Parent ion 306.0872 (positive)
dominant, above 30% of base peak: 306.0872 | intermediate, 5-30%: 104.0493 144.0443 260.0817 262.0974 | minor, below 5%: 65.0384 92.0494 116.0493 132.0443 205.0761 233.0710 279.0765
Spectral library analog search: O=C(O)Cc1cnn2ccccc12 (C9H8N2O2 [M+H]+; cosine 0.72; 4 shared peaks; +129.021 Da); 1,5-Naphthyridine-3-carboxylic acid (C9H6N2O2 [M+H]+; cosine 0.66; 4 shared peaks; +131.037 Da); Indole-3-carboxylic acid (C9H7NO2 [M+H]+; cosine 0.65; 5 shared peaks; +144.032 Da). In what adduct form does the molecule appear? [M+H]+. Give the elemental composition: C17H11N3O3. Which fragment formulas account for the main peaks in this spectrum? 262.0974 C16H12N3O+, 260.0817 C16H10N3O+, 104.0493 C7H6N+. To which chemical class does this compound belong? Benzene and substituted derivatives / Benzoic acids and derivatives. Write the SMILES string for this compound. O=C(O)c1cccc(Nc2ncnc3c2oc2ccccc23)c1. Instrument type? Orbitrap ID-X. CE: stepped or merged NCE 20/60.
